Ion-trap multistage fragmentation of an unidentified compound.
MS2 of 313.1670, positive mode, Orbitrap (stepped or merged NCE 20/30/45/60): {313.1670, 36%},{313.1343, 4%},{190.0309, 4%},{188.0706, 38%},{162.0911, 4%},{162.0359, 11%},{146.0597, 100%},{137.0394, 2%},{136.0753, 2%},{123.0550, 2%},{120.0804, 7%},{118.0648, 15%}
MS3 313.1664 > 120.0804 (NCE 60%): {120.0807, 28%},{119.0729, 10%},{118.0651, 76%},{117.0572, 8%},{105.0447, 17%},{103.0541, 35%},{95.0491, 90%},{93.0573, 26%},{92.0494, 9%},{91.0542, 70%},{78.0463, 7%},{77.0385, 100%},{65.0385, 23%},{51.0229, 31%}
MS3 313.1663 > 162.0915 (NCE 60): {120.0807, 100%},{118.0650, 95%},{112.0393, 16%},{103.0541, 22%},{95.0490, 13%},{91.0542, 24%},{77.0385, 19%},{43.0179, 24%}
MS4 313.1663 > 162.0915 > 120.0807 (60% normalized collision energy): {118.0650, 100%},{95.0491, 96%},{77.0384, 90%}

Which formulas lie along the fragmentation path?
C17H21N4O2+ -(C9H11N3O2)-> C8H10N+
C17H21N4O2+ -(C7H9N3O)-> C10H12NO+ -(C2H2O)-> C8H10N+
adduct: [M+H]+
formula: C17H20N4O2
smiles: c1cc(C(=O)Nc2cn(C)nc2CC)cc2c1N(C(C)=O)CC2
